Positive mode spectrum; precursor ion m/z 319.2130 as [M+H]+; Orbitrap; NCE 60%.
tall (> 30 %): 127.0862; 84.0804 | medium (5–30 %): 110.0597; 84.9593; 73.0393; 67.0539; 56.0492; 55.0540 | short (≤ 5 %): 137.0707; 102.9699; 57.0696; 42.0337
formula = C17H26N4O2
smiles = CC(C)(C)NC(=O)N1CCC(COc2ccc(C3CC3)nn2)C1
name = N-tert-butyl-3-{[(6-cyclopropylpyridazin-3-yl)oxy]methyl}pyrrolidine-1-carboxamide
